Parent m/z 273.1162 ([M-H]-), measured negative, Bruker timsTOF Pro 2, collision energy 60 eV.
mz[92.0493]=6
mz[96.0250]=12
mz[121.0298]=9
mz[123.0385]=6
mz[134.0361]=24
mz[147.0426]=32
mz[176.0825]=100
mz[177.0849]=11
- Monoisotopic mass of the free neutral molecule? 274.1230
- What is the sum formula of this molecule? C14H15FN4O
- Assign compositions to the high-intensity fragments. 176.0825 C9H10N3O-, 147.0426 C7H5N3O-, 134.0361 C6H4N3O-, 121.0298 C5H3N3O-, 96.0250 C5H3FN-
- Name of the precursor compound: N-(5-cyclopentyl-1H-pyrazol-3-yl)-3-fluoropyridine-2-carboxamide
- What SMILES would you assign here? O=C(Nc1cc(C2CCCC2)[nH]n1)c1ncccc1F
